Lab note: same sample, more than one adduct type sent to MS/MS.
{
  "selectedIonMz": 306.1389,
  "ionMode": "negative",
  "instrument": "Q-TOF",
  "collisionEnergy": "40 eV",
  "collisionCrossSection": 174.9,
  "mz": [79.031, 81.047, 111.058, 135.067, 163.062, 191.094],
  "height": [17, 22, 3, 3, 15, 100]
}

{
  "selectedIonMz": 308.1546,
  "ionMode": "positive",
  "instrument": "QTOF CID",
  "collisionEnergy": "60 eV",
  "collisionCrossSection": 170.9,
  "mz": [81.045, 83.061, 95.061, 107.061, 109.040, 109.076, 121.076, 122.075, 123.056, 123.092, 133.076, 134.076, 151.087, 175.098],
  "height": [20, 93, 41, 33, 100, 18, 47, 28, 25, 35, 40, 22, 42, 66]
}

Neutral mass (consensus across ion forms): 307.1462 from 306.1389 as [M-H]-; 307.1473 from 308.1546 as [M+H]+
FORMULA	C14H21N5OS
FRAGMENTS	from the [M-H]- precursor, 111.058 C5H7N2O-; 81.047 C4H5N2-; 79.031 C4H3N2-
SMILES	Cn1ccnc1C1OCCC1Nc1nc(C(C)(C)C)ns1
